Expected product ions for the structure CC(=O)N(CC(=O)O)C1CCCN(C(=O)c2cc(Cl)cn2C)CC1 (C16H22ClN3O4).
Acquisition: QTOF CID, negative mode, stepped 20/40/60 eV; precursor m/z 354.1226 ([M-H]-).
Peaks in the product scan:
[[354.122,82] <C16H21ClN3O4-> / [312.111,100] <C14H19ClN3O3-> / [310.133,21] <C15H21ClN3O2-> / [268.123,8] <C13H19ClN3O-> / [237.080,2] <C12H14ClN2O-> / [195.114,6] <C10H15N2O2-> / [114.012,29] <C5H5ClN-> / [72.045,3] <C3H6NO->]
